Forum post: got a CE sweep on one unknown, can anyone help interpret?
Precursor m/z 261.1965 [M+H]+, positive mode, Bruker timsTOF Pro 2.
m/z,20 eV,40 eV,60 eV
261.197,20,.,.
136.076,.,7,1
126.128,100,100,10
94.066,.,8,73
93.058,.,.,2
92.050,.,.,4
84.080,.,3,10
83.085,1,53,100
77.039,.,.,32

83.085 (C6H11+) becomes the base peak at high energy, while 126.128 (C8H16N+) holds that role at low energy.
Q: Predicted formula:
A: C16H24N2O
Q: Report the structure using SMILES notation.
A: CN(CCC(=O)Nc1ccccc1)C1CCCCC1
